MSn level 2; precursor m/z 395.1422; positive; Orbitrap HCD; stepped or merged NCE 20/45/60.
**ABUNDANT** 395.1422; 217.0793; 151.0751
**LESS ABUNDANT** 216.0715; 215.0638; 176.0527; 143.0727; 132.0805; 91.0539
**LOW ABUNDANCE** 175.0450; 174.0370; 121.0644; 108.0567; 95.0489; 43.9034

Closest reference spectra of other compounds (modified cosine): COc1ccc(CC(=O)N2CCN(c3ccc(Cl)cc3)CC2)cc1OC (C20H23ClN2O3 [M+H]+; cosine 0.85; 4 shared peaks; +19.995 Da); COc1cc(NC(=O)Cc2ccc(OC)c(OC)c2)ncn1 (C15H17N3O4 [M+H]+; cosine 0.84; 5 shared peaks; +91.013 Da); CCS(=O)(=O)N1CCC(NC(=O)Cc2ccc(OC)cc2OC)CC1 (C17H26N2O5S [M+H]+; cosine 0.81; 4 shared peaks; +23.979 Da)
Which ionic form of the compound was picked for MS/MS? [M+H]+
What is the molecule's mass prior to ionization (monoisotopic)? 394.1351
Candidate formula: C22H22N2O3S
Informative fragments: 91.0539 = benzyl/tropylium
Q: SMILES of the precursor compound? COc1cc(CC(=O)N2CCc3cc(-c4csc(C)n4)ccc32)cc(OC)c1
Structure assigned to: 2-(3,5-DIMETHOXYPHENYL)-1-[5-(2-METHYL-1,3-THIAZOL-4-YL)-2,3-DIHYDRO-1H-INDOL-1-YL]ETHAN-1-ONE
